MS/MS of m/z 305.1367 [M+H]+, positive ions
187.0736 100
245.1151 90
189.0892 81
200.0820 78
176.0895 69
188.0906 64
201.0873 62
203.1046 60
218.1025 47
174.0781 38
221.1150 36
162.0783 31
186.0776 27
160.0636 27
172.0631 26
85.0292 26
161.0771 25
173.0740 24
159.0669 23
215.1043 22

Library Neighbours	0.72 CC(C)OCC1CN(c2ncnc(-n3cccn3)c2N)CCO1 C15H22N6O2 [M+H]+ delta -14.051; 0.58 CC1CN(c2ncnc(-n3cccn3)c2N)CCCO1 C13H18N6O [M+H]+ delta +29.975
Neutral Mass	304.1284
Formula	C13H16N6O3
Fragments	245.1151 C11H13N6O+; 189.0892 C8H9N6+; 187.0736 C8H7N6+
Groups	carboxylic acid; morpholine; pyrazole; pyrimidine
Smiles	Nc1c(N2CCOC(CC(=O)O)C2)ncnc1-n1cccn1
Instrument	Bruker timsTOF Pro 2
Collision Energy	40 eV
